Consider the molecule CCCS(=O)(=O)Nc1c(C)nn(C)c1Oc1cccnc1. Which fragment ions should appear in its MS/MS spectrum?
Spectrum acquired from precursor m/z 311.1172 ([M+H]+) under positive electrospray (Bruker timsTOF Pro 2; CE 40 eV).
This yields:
strong (>30%): 79.0422 [C5H5N+] 203.0935 [C10H11N4O+]
medium (5-30%): 78.0346 [C5H4N+] 96.0447 [C5H6NO+] 105.0454 107.0605 121.0400 132.0684 133.0763 134.0721 135.0558 148.0512 187.0981 [C10H11N4+] 204.1005
weak (<5%): 95.0369 122.0476 131.0617 146.0718 [C8H8N3+] 162.0667 189.0774 [C9H9N4O+]
Collision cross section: 168.0
